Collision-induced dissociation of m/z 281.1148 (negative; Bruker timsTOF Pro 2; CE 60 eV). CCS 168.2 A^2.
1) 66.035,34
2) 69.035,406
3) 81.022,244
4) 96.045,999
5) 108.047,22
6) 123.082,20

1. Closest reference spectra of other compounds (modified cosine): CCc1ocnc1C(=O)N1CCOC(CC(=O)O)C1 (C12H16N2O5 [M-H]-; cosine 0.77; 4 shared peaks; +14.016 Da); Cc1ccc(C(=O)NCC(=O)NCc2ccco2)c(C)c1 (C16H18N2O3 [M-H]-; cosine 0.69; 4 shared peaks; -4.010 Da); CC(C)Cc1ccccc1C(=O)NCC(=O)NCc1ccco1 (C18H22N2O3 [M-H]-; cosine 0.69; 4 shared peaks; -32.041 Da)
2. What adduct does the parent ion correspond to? [M-H]-
3. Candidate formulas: C13H18N2O5 (+1.8 ppm), C12H23ClO5 (-4.7 ppm), C14H19FN2OS (+6.6 ppm), C13H18F4O2 (-7.9 ppm), C12H21F2O3P (+8.6 ppm); 23 CHNOPSFCl formulas within 10 ppm
4. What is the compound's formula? C13H18N2O5
5. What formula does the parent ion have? C13H17N2O5-
6. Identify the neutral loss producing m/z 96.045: C8H11NO4
7. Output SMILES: CCc1ncoc1C(=O)N1CCC(COC)(C(=O)O)C1
